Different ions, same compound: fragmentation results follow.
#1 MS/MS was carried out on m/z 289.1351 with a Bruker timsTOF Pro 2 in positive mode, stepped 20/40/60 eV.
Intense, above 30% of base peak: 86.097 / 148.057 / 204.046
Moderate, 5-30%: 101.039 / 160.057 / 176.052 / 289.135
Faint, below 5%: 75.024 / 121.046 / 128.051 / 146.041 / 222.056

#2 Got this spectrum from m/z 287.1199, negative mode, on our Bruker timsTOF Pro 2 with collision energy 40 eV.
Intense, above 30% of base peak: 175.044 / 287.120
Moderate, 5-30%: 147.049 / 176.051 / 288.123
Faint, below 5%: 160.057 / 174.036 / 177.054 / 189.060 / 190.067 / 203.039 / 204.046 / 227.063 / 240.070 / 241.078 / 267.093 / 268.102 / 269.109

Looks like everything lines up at 288.1278 from 289.1351 as [M+H]+, 288.1272 from 287.1199 as [M-H]- neutral.
FORMULA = C16H17FN2O2
FRAGMENTS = from the [M-H]- precursor, 241.078 C14H10FN2O-; 176.051 C10H7FNO-; 175.044 C10H6FNO-; 147.049 C9H6FN-
SMILES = Cc1cc(F)cc2c(=O)c(C(=O)N3CCCCC3)c[nH]c12
NAME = 6-fluoro-8-methyl-3-(piperidine-1-carbonyl)-1,4-dihydroquinolin-4-one
